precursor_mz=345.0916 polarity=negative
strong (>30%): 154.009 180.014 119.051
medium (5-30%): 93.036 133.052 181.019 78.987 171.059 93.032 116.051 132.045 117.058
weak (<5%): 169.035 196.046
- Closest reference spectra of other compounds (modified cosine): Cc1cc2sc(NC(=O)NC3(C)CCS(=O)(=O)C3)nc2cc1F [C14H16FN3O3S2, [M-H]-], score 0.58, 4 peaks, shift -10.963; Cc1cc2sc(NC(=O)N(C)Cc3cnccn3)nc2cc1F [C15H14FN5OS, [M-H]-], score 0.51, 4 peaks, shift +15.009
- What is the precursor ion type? [M-H]-
- Neutral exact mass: 346.0987
- Formula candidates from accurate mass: C17H18N2O4S (+0.4 ppm), C15H23O5PS (-4.3 ppm), C11H23ClN2O6S (+6.8 ppm), C13H18N2O9 (-6.8 ppm), C9H19FN4O7S (+8.7 ppm); 92 CHNOPSFCl formulas within 10 ppm
- What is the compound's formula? C17H18N2O4S
- Write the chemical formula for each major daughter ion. 180.014 C8H6NO2S-; 171.059 C7H11N2OS-; 154.009 C7H6O2S-; 132.045 C8H6NO-; 119.051 C8H7O-; 116.051 C8H6N-; 78.987 CH3O2S-
- Elucidated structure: CS(=O)(=O)c1ccc(CNC(=O)NC2COc3ccccc32)cc1
- MS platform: Bruker timsTOF Pro 2
- Energy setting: 60 eV
- Collision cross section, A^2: 177.1
